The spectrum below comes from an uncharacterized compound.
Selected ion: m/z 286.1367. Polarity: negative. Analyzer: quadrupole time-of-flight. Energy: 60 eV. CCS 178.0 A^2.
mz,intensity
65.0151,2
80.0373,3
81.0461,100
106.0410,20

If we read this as [M-H]-, the neutral should be 286.1367 + 1.0073 = 287.1440 Da.
Of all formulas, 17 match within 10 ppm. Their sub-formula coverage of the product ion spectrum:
C13H19F2N3O2 -1.9 ppm, 100%
C16H18FN3O +2.0 ppm, 100%
C16H21N3S -5.7 ppm, 100%
C19H17N3 +6.0 ppm, 100%
C9H15F2N9 +7.4 ppm, 100%
Product-ion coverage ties C16H18FN3O with C19H17N3; formula assigned as C16H18FN3O (+2.0 ppm, RDBE 9).
Top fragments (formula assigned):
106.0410 C5H4N3-, loss of C11H13FO
81.0461 C4H5N2-, loss of C12H12FNO
80.0373 C4H4N2-, loss of C12H13FNO
Portions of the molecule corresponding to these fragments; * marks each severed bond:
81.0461 *c1cn[nH]c1C
80.0373 *c1cn[nH]c1C
Confirmed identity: N-[cyclopropyl(4-fluoro-3-methylphenyl)methyl]-5-methyl-1H-pyrazole-4-carboxamide, C16H18FN3O, Cc1cc(C(NC(=O)c2cn[nH]c2C)C2CC2)ccc1F
